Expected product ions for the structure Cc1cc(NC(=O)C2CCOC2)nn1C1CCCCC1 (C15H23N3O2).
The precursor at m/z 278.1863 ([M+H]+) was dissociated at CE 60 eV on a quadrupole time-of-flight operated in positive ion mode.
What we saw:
**Abundant [30-100%]** 98.072
**Less abundant [5-30%]** 81.045 108.056 110.072 121.077 124.051 148.088 178.098
**Low abundance [0-5%]** 83.060 96.055
Ion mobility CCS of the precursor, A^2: 170.2
